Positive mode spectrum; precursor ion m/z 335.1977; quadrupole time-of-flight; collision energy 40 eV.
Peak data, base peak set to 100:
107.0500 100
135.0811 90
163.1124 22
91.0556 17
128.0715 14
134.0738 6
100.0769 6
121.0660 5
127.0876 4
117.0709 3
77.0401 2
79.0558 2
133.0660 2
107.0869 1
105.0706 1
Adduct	[M+H]+
Formula	C18H26N2O4
Smiles	CCOc1ccccc1C(CC)NC(=O)CN1CCCC1C(=O)O
